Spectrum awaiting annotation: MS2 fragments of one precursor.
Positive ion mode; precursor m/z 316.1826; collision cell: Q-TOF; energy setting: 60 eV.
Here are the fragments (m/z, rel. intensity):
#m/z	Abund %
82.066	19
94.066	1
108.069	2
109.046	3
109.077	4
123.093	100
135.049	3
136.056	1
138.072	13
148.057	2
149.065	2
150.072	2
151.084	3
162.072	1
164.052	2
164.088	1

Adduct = [M+H]+
Formula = C18H22FN3O
Smiles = Cc1ccc(F)c2c1N(C(=O)Cc1c(C)nn(C)c1C)CCC2
